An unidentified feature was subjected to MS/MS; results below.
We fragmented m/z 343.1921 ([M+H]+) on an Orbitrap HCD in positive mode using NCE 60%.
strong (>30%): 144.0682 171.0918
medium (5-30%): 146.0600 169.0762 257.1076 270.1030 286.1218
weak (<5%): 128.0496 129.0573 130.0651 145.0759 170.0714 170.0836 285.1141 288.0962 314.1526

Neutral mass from [M+H]+: 343.1921 - 1.0073 = 342.1848 Da.
Mass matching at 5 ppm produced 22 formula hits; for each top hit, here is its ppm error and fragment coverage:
C22H22N4 +1.1 ppm, 95%
C19H23FN4O -2.2 ppm, 80%
C12H20F2N10 +2.3 ppm, 89%
Fragment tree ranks C22H22N4 first (+1.1 ppm, RDBE 14).
Diagnostic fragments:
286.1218 C18H14N4+, loss of C4H9
285.1141 C18H13N4+, loss of C4H10
270.1030 C18H12N3+, loss of C4H11N
171.0918 C11H11N2+, loss of C11H12N2
169.0762 C11H9N2+, loss of C11H14N2
144.0682 C9H8N2+, loss of C13H15N2
Structural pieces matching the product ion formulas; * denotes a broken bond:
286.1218 *n1c(=NN=c2ccc3ccccc3n2*)ccc2ccccc21
285.1141 *n1c(=NN=c2ccc3ccccc3n2*)ccc2ccccc21
Record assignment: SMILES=CCn1c(=NN=c2ccc3ccccc3n2CC)ccc2ccccc21; formula=C22H22N4
